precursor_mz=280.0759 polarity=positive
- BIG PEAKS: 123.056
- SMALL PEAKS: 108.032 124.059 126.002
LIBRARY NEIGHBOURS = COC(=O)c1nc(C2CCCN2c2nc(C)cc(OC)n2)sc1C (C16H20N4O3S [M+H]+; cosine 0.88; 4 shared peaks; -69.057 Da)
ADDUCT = [M+H]+
NEUTRAL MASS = 279.0678
FORMULA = C12H13N3O3S
FRAGMENTS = 123.056 C6H7N2O+
SMILES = C(=O)(OC)c1csc(NC(=O)c2cc(CC)n[nH]2)c1
INSTRUMENT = Bruker timsTOF Pro 2
COLLISION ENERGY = 40 eV
CCS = 167.4
